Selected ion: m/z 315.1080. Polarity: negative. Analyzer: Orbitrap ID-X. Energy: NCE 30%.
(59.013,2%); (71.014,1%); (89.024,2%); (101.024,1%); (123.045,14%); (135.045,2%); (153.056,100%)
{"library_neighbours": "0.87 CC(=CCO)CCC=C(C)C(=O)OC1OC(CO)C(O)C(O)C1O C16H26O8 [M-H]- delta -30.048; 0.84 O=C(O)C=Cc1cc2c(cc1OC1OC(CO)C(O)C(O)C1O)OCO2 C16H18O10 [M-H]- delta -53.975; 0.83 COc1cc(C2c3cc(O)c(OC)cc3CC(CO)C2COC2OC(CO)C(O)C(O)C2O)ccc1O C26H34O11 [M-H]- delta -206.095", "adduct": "[M-H]-", "candidate_formulas": "C15H19ClF2N2O (-0.4 ppm), C14H20O8 (-1.7 ppm), C15H21FO4S (+2.6 ppm); 25 CHNOPSFCl formulas within 5 ppm", "formula": "C14H20O8", "class": "Organooxygen compounds / Carbohydrates and carbohydrate conjugates", "np_class": "Shikimates and Phenylpropanoids > Phenylethanoids (C6-C2) > Phenylethanoids", "groups": "phenol; alcohol; glycoside; benzene ring", "smiles": "OCCc1ccc(OC2OC(CO)C(O)C(O)C2O)c(O)c1", "name": "2-Hydroxy-4-(2-hydroxyethyl)phenyl-beta-D-glucopyranoside", "reported_from": "Olea europaea"}
